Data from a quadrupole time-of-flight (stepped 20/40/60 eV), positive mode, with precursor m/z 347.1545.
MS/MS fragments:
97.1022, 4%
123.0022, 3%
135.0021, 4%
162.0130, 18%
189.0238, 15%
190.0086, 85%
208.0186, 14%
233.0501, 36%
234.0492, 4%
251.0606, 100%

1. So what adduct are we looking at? [M+H]+
2. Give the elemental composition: C17H22N4O2S
3. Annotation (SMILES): CC1CCCCC1OCCNC(=O)c1csc(-c2cnccn2)n1
